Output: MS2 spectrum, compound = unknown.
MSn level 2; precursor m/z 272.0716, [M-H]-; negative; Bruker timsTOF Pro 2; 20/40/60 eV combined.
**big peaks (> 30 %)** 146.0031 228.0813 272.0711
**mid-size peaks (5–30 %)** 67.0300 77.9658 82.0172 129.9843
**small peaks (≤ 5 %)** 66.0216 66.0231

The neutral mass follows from [M-H]- as 272.0716 + 1.0073 = 273.0789 Da.
Searched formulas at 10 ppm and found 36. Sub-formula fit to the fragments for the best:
C9H13FN5O2P -0.8 ppm, 100%
C10H15N3O4S +2.0 ppm, 100%
C7H16FN3O5S -2.2 ppm, 100%
Parsimony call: C10H15N3O4S (+2.0 ppm, RDBE 5) beats C9H13FN5O2P, which covers the fragments equally but needs more heteroatom kinds.
Reading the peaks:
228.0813 C9H14N3O2S-, loss of carbon dioxide (CO2)
146.0031 C3H4N3O2S-, loss of C7H10O2
129.9843 C3H2N2O2S-, loss of C7H12NO2
77.9658 NO2S-, loss of C10H14N2O2
67.0300 C3H3N2-, loss of C7H11NO4S
Conclusion: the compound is CCC1(C(=O)O)CCN(S(=O)(=O)c2cnc[nH]2)C1, formula C10H15N3O4S.
